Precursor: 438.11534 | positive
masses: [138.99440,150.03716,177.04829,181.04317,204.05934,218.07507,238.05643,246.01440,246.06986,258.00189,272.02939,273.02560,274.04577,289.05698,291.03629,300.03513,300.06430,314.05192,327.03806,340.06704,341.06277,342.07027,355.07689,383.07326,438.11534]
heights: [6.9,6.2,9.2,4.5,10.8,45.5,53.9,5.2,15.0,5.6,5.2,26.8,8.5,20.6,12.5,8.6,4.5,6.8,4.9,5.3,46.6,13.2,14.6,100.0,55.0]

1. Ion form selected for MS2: [M+H]+
2. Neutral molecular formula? C22H20ClN5OS
3. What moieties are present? amide, benzene ring, thiophene, aryl chloride, alkyne
4. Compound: (+)-JQ1 PA
5. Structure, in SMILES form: C#CCNC(=O)CC1N=C(c2ccc(Cl)cc2)c2c(sc(C)c2C)-n2c(C)nnc21
6. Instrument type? Orbitrap ID-X
7. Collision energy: stepped or merged NCE 20/30/60
